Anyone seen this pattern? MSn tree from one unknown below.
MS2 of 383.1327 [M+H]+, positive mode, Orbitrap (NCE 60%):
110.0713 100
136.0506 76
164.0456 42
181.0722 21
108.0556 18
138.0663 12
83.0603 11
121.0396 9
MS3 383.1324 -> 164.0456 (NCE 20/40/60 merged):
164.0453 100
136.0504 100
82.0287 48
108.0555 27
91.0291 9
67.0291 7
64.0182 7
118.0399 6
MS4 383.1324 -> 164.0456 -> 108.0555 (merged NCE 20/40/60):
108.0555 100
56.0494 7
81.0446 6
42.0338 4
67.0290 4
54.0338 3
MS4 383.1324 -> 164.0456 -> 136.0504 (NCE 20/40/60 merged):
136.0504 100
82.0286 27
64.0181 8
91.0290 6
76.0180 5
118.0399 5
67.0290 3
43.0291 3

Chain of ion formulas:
C15H15N10O3+ -(C8H9N7O)-> C7H6N3O2+ -(C2O2)-> C5H6N3+
C15H15N10O3+ -(C8H9N7O)-> C7H6N3O2+ -(CO)-> C6H6N3O+
Which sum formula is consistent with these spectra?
C15H14N10O3
What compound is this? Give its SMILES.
Cn1ccnc1C1(CNC(=O)c2ccc(-c3nn[nH]n3)cn2)NC(=O)NC1=O
